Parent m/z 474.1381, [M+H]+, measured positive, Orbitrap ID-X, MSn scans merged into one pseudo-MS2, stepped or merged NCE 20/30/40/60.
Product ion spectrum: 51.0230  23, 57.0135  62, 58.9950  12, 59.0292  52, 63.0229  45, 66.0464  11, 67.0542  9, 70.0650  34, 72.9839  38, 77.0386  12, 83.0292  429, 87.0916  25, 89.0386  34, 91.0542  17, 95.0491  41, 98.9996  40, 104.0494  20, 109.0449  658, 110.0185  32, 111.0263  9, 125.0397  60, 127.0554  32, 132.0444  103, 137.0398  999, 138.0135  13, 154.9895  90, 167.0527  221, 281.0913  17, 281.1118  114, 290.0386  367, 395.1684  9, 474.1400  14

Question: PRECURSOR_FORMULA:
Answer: C27H22ClFN3O2+
Question: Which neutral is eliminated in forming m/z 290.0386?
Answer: C12H12N2
Question: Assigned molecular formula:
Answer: C27H21ClFN3O2
Question: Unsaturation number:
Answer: 18
Question: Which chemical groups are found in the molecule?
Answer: amide, benzene ring, aryl fluoride, aryl chloride
Question: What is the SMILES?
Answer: c1cccc2c1Cn1cccc1CN2C(=O)c1ccc(NC(=O)c2cc(F)ccc2C)cc1Cl
Question: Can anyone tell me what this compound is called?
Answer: Lixivaptan
